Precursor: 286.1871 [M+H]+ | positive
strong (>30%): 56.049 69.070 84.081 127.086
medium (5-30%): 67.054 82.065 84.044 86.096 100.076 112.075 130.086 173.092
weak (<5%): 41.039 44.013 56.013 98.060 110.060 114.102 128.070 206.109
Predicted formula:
C12H23N5O3
Annotated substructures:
carboxylic acid; primary amine; urea
Proposed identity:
DiZPK
Tentative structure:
C(CNC(=O)NCCCCC(N)C(=O)O)CC1(C)N=N1
Instrument:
Orbitrap ID-X, MSn scans merged into one pseudo-MS2
CE:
stepped or merged NCE 20/30/40/60
